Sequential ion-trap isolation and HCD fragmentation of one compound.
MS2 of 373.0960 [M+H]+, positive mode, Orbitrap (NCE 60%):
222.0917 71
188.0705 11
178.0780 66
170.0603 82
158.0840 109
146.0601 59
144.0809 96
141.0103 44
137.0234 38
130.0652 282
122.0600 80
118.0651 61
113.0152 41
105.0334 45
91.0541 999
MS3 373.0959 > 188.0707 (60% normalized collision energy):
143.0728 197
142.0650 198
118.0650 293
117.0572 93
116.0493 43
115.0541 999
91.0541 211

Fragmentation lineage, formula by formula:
C19H18ClN2O4+ -(C8H8ClNO2)-> C11H10NO2+
{"formula": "C19H17ClN2O4", "class": "Carboxylic acids and derivatives / Amino acids, peptides, and analogues", "smiles": "O=C(COc1ccc(Cl)cc1)NC(Cc1c[nH]c2ccccc12)C(=O)O"}
